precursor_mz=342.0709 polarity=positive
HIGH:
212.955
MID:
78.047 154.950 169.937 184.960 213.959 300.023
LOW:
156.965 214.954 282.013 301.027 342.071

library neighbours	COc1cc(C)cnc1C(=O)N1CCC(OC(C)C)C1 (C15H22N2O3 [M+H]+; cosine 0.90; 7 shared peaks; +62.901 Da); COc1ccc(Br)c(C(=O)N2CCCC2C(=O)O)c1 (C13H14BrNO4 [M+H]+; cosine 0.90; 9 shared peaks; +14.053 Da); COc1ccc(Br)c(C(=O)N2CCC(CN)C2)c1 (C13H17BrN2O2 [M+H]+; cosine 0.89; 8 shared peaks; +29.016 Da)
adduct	[M+H]+
formula	C15H20BrNO3
neutral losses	C3H6 (propene) to 300.023
smiles	COc1ccc(Br)c(C(=O)NC2CC(OC(C)C)C2)c1
instrument	Bruker timsTOF Pro 2
collision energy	20/40/60 eV combined
ccs	169.6
